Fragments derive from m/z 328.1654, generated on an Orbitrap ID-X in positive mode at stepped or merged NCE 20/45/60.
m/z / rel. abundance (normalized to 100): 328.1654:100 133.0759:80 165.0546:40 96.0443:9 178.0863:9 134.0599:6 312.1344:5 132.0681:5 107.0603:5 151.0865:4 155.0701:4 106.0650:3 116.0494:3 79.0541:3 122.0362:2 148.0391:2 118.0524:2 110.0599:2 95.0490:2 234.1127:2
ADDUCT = [M+H]+
FORMULA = C18H21N3O3
SMILES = O(C)c1ccc(C(=O)N(C)C2CN(c3ccccn3)C2)cc1OC
